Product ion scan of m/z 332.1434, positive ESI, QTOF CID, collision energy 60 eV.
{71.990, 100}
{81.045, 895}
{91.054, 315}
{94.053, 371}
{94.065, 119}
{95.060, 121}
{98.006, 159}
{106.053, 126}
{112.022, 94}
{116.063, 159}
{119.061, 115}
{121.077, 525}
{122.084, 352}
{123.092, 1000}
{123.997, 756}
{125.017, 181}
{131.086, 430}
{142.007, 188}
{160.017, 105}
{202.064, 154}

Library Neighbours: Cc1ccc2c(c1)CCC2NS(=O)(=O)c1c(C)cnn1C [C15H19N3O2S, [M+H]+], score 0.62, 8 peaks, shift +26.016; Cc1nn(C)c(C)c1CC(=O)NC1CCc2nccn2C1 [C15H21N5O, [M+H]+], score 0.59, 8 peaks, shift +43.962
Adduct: [M+H]+
Neutral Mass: 331.1354
Candidate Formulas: C15H15F2N7 (+1.3 ppm), C17H21N3O2S (+2.0 ppm), C16H26ClNO2S (-3.5 ppm), C15H23FNO4P (+3.8 ppm), C10H18FN9OS (+6.7 ppm); 53 CHNOPSFCl formulas within 10 ppm
Formula: C17H21N3O2S
Fragments: 131.086 C10H11+; 123.997 C4H2N3S+; 123.092 C7H11N2+; 121.077 C7H9N2+; 81.045 C4H5N2+
Diagnostic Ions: 91.054 = benzyl/tropylium
Smiles: Cc1ccc2c(c1)CCC2NS(=O)(=O)c1cnn2c1CCCC2
